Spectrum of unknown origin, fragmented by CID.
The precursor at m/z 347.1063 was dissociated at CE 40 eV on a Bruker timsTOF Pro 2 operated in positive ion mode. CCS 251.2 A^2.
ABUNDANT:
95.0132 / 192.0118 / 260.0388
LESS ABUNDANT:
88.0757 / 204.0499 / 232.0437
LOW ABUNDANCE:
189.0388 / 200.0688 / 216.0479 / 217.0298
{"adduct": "[M+H]+", "neutral_mass": "346.0987", "precursor_ion": "C17H19N2O4S+", "fragments": "260.0388 C13H10NO3S+, 232.0437 C12H10NO2S+, 192.0118 C9H6NO2S+, 95.0132 C5H3O2+, 88.0757 C4H10NO+", "neutral_losses": "C4H9NO (morpholine) to 260.0388", "formula": "C17H18N2O4S", "rdbe": "10", "groups": "amide, morpholine, furan, thiophene", "smiles": "O=C(Nc1sc2c(c1C(=O)N1CCOCC1)CCC2)c1ccco1", "name": "N-[3-(morpholine-4-carbonyl)-4H,5H,6H-cyclopenta[b]thiophen-2-yl]furan-2-carboxamide"}
